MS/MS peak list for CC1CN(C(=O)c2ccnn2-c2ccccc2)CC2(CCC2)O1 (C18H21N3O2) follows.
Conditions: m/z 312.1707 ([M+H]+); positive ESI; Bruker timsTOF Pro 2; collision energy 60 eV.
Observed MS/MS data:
less abundant, 5-30%: 77.039, 94.040, 102.034, 115.055, 130.029, 144.045, 145.040, 153.045. abundant, 30-100%: 89.039, 116.050, 142.053, 171.056.
Collision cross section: 174.7
